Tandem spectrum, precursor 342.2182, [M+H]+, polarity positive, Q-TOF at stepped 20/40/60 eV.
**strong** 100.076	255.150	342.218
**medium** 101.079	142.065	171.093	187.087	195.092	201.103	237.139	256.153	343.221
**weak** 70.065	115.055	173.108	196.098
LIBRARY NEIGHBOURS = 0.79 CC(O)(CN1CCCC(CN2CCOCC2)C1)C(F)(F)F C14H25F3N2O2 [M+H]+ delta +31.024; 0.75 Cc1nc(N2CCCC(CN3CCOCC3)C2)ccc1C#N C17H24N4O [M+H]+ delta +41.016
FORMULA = C20H27N3O2
NEUTRAL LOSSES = C4H9NO (morpholine) to 255.150
DIAGNOSTIC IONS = 100.076 = methylene-morpholinium
GROUPS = alcohol, tertiary amine, benzene ring, pyridine, piperidine, morpholine
SMILES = OCc1cc2ccccc2nc1N1CCCC(CN2CCOCC2)C1
